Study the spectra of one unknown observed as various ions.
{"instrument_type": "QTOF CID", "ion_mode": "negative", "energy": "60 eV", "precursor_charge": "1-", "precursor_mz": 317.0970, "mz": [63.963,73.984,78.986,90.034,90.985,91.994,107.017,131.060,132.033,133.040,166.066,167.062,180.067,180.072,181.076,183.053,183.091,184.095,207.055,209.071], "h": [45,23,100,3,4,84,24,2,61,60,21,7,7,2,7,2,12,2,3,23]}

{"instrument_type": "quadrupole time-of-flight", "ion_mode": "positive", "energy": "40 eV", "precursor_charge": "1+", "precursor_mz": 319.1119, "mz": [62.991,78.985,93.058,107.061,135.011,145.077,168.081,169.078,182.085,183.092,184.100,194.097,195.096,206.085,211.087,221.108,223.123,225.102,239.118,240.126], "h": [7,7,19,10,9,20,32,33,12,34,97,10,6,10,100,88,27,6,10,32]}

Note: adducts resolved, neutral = 318.1043 from 317.0970 as [M-H]-, 318.1046 from 319.1119 as [M+H]+.
Formula	C16H18N2O3S
Fragments	from the [M-H]- precursor, 133.040 C7H5N2O-; 132.033 C7H4N2O-; 91.994 C2H4O2S-; 78.986 CH3O2S-; 63.963 O2S-
Smiles	C(=O)(Nc1ccccc1Nc1ccccc1)C(C)S(C)(=O)=O
Name	2-methanesulfonyl-N-[2-(phenylamino)phenyl]propanamide
